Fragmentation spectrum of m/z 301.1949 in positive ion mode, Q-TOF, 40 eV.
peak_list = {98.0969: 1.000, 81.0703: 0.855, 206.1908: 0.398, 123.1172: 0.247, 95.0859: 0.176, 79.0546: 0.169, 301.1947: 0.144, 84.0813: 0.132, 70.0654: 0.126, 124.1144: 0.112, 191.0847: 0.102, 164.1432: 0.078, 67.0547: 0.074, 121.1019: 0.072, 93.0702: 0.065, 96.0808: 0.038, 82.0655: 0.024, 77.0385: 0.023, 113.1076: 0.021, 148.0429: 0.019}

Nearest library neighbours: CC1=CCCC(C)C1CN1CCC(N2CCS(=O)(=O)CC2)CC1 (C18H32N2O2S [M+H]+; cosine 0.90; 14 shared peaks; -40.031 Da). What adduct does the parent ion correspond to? [M+H]+. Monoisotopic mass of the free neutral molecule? 300.1871. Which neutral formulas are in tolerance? C15H25F5 (-0.1 ppm), C15H28N2O2S (+1.6 ppm), C17H26F2O2 (-8.2 ppm); 14 CHNOPSFCl formulas within 10 ppm. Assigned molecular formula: C15H28N2O2S. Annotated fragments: 206.1908 C14H24N+; 123.1172 C9H15+; 98.0969 C6H12N+; 95.0859 C7H11+; 81.0703 C6H9+. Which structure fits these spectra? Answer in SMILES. CC1=CCCC(C)C1CN1CCC(NS(C)(=O)=O)CC1. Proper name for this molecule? N-{1-[(2,6-dimethylcyclohex-2-en-1-yl)methyl]piperidin-4-yl}methanesulfonamide.
